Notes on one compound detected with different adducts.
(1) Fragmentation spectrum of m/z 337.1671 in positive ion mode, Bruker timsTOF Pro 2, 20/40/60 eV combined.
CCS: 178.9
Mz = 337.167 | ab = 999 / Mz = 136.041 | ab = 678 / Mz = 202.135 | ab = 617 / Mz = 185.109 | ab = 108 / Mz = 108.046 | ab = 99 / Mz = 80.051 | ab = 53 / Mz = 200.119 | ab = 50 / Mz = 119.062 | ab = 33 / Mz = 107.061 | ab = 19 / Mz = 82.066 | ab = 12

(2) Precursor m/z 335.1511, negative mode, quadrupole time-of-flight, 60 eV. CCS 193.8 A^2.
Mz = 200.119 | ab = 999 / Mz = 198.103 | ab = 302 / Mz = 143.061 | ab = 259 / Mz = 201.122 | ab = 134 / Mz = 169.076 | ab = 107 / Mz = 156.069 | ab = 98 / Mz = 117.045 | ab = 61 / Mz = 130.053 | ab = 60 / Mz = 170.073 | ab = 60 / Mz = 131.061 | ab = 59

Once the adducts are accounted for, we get 336.1598 from 337.1671 as [M+H]+; 336.1584 from 335.1511 as [M-H]-.
{"formula": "C19H20N4O2", "fragments": "from the [M-H]- precursor, 200.119 C12H14N3-, 198.103 C12H12N3-, 169.076 C11H9N2-, 156.069 C10H8N2-, 143.061 C9H7N2-", "smiles": "Cc1ccc(C(=O)N2CCC(c3nc4ccccc4[nH]3)CC2)c(=O)[nH]1"}
